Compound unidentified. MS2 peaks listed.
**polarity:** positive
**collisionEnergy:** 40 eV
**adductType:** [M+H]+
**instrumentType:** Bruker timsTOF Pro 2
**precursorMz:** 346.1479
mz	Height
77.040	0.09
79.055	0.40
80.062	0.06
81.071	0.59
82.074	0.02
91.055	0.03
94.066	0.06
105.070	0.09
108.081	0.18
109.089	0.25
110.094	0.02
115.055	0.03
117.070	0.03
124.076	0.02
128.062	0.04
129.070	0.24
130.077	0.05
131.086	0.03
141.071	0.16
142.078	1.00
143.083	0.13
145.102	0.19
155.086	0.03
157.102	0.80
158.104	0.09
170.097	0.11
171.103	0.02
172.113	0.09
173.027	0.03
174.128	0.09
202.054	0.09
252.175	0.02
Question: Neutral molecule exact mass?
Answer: 345.1399
Question: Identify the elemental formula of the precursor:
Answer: C19H24NO3S+
Question: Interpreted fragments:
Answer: 157.102 C12H13+; 142.078 C11H10+; 109.089 C7H11N+; 81.071 C6H9+; 79.055 C6H7+
Question: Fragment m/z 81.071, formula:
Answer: C6H9+
Question: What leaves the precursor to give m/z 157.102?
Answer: C7H11NO3S
Question: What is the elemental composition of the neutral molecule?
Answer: C19H23NO3S
Question: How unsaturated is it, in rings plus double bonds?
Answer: 9
Question: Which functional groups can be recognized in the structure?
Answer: amide, benzene ring
Question: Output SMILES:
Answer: Cc1cccc(C2=CCN(C(=O)C3CC4(C3)CS(=O)(=O)C4)CC2)c1
